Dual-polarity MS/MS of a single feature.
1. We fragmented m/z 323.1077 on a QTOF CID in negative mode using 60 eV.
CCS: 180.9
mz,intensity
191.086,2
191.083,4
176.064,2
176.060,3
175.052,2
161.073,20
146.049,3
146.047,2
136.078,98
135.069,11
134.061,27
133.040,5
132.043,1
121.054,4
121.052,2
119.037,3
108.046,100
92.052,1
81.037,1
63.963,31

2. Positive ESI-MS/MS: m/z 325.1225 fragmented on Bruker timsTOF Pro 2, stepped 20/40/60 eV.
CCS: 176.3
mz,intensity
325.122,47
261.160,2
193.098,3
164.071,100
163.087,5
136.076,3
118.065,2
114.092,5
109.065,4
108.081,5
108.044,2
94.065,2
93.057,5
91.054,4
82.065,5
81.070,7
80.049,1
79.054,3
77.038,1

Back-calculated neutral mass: 324.1150 from 323.1077 as [M-H]-; 324.1152 from 325.1225 as [M+H]+.
1. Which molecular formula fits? C15H20N2O4S
2. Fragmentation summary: from the [M+H]+ precursor, 164.071 C9H10NO2+; 108.081 C7H10N+; 93.057 C6H7N+; 82.065 C5H8N+; 81.070 C6H9+
3. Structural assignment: CCc1nc(O)c(C(=O)N2CC(C3CS(=O)(=O)C3)C2)cc1C
